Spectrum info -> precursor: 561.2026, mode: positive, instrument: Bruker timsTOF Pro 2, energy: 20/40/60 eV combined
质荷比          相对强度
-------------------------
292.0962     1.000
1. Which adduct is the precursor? [2M+Na]+
2. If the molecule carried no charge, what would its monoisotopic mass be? 269.1063
3. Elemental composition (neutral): C13H16FNO4
